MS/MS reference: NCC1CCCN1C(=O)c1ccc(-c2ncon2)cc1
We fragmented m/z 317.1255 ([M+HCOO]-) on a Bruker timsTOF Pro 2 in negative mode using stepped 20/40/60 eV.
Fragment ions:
271.1191 100
228.1142 86
102.0338 50
128.0708 2
96.0421 2
